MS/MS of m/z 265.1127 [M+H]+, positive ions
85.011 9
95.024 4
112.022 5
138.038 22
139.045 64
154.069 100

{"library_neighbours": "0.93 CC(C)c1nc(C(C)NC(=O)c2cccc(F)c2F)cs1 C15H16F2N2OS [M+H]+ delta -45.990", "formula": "C12H16N4OS", "fragments": "154.069 C8H12NS+, 139.045 C7H9NS+, 138.038 C7H8NS+", "smiles": "CC(C)c1nc(C(C)NC(=O)c2cc[nH]n2)cs1", "instrument": "Bruker timsTOF Pro 2", "collision_energy": "40 eV", "ccs": "158.7"}
